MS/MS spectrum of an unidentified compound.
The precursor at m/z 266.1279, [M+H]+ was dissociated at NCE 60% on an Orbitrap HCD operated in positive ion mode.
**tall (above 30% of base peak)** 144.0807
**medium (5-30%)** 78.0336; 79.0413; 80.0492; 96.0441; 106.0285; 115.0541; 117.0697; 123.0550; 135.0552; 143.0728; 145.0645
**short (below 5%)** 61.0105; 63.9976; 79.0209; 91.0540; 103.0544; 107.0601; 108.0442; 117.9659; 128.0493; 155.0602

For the [M+H]+ case the neutral comes to 266.1279 - 1.0073 = 265.1206 Da.
The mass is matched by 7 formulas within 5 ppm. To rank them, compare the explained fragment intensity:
C16H15N3O -3.4 ppm, 97%
C9H12FN9 +2.5 ppm, 74%
C8H17ClFN7 -4.4 ppm, 65%
Note: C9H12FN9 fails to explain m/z 106.0285, but C16H15N3O accounts for it as C6H4NO+.
Since C16H15N3O explains more fragment intensity than any rival, it was chosen (-3.4 ppm, RDBE 11).
Fragment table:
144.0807 C10H10N+, loss of C6H6N2O
143.0728 C10H9N+, loss of C6H7N2O
135.0552 C7H7N2O+, loss of C9H9N
123.0550 C6H7N2O+, loss of C10H9N
115.0541 C9H7+, loss of C7H9N3O
106.0285 C6H4NO+, loss of C10H12N2
80.0492 C5H6N+, loss of C11H10N2O
79.0413 C5H5N+, loss of C11H11N2O
78.0336 C5H4N+, loss of C11H12N2O
Substructures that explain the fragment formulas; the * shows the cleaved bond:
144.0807 *CCc1c[nH]c2ccccc12
143.0728 *CCc1c[nH]c2ccccc12
135.0552 *CNC(=O)c1cccnc1
123.0550 *NC(=O)c1cccnc1
Taken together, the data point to Nicotredole (C16H15N3O; N(CCc1c[nH]c2ccccc12)C(=O)c1cccnc1).
